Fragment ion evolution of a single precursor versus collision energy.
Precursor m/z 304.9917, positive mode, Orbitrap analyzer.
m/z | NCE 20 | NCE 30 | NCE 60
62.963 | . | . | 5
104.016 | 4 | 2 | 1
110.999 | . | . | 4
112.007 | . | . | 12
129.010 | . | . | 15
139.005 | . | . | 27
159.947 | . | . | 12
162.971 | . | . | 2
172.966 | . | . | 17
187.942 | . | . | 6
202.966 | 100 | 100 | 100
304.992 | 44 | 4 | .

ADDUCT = [M+H]+
FRAGMENTS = 202.966 C8H5Cl2O2+, 159.947 C6H2Cl2O+, 112.007 C6H5Cl+
FORMULA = C11H10Cl2N2O2S
SMILES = COc1c(Cl)cc(C(=O)NC2=NCCS2)cc1Cl
